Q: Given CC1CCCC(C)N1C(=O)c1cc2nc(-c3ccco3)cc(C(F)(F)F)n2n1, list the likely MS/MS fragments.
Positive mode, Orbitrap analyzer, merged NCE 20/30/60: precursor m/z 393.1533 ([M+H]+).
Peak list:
m/z, Intensity
55.054, 41
69.070, 4
97.101, 13
106.029, 2
140.107, 5
197.032, 11
222.047, 4
224.043, 11
225.027, 2
252.038, 9
270.048, 8
280.034, 5
297.059, 49
298.043, 100
323.075, 12
393.153, 78
